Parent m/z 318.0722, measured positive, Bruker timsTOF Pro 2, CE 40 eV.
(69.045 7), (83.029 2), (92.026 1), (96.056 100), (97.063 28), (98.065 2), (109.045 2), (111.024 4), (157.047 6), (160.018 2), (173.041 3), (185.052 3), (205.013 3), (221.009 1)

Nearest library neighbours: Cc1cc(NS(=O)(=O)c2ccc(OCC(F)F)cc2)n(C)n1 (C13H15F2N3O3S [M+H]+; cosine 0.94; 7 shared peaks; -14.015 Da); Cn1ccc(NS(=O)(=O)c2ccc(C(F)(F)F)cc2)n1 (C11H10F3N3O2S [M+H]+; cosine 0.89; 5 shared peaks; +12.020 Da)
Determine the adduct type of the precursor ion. [M+H]+
Candidate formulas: C12H13F2N3O3S (+1.1 ppm), C10H15F3NO5P (+2.9 ppm), C7H8F5N7O2 (-3.3 ppm), C15H12FN3O2S (+4.7 ppm), C14H14ClF2NO3 (+6.0 ppm); 67 CHNOPSFCl formulas within 10 ppm
MolecularFormula: C12H13F2N3O3S
What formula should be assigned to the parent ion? C12H14F2N3O3S+
Can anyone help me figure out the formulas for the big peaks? 157.047 C8H7F2O+, 96.056 C4H6N3+, 69.045 C3H5N2+
Precursor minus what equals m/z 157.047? C4H7N3O2S
Which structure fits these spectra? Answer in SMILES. Cn1nccc1NS(=O)(=O)c1ccc(OCC(F)F)cc1
